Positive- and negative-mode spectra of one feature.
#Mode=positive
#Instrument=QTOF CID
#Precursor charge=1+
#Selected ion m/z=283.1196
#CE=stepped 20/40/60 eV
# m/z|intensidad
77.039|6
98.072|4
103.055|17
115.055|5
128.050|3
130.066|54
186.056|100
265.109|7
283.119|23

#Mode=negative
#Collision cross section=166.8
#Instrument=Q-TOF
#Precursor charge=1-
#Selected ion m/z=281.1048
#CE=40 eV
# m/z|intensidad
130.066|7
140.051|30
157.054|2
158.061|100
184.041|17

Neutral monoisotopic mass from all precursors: 282.1123 from 283.1196 as [M+H]+; 282.1121 from 281.1048 as [M-H]-.
FORMULA	C15H14N4O2
FRAGMENTS	from the [M+H]+ precursor, 265.109 C15H13N4O+, 186.056 C11H8NO2+, 130.066 C9H8N+, 98.072 C4H8N3+, 77.039 C6H5+
SMILES	Cc1c(C(=O)Nc2cnn(C)c2)c(O)nc2ccccc12
